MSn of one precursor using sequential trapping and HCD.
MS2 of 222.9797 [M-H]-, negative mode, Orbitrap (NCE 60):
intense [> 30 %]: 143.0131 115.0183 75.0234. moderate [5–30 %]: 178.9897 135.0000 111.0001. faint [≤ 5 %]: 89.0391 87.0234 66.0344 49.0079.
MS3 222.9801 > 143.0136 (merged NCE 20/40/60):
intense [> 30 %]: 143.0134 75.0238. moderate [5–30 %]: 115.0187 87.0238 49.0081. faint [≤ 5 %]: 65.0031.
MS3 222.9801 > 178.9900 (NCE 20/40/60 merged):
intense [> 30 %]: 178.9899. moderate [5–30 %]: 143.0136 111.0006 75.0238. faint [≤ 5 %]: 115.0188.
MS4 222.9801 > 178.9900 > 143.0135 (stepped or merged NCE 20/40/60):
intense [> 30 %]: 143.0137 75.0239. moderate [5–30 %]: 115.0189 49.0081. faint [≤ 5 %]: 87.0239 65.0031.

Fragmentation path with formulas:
C10H4ClO4- -(CHClO2)-> C9H3O2-
C10H4ClO4- -(CO2)-> C9H4ClO2- -(ClH)-> C9H3O2-
Question: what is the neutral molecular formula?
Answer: C10H5ClO4
Question: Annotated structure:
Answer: O=C(O)c1cc(=O)c2ccc(Cl)cc2o1
Question: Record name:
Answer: 7-chloro-4-oxo-4H-chromene-2-carboxylic acid
